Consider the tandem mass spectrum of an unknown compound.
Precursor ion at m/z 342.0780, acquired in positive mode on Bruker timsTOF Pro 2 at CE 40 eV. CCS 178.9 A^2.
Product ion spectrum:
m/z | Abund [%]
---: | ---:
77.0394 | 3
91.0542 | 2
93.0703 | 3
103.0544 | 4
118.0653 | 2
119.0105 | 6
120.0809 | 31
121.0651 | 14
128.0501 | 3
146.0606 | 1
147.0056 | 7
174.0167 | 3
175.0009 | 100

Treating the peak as [M+H]+ leaves a neutral of 342.0780 - 1.0073 = 341.0707 Da.
95 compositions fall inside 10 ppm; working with C16H14F3NO2S (+2.9 ppm; RDBE 9).
Interpretation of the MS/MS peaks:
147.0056 C6H2F3O+, loss of C10H13NOS
120.0809 C8H10N+, loss of C8H5F3O2S
119.0105 C5H2F3+, loss of C11H13NO2S
103.0544 C8H7+, loss of C8H8F3NO2S
93.0703 C7H9+, loss of C9H6F3NO2S
Substructure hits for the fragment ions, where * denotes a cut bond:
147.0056 *c1cc(F)c(F)c(O)c1F
120.0809 *CCc1ccc(N*)cc1
103.0544 *CCc1ccc(*)cc1
93.0703 *Cc1ccc(*)cc1
Formula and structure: C16H14F3NO2S; CSCCc1ccc(NC(=O)c2cc(F)c(F)c(O)c2F)cc1
